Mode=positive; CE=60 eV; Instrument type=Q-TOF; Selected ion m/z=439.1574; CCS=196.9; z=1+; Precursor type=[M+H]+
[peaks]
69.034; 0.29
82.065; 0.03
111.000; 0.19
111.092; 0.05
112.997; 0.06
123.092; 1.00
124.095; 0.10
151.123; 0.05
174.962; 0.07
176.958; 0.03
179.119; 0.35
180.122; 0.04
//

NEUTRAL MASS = 438.1492
PRECURSOR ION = C20H28ClN4O3S+
FRAGMENTS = 179.119 C10H15N2O+; 174.962 C6H4ClO2S+; 123.092 C7H11N2+; 111.000 C6H4Cl+; 69.034 C4H5O+
FORMULA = C20H27ClN4O3S
RDBE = 9
GROUPS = amide; sulfonamide; benzene ring; piperazine; pyrazole; aryl chloride
SMILES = Cc1nn(CC(C)C(=O)N2CCN(S(=O)(=O)c3ccc(Cl)cc3)CC2)c(C)c1C
NAME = 1-[4-(4-chlorobenzenesulfonyl)piperazin-1-yl]-2-methyl-3-(3,4,5-trimethyl-1H-pyrazol-1-yl)propan-1-one
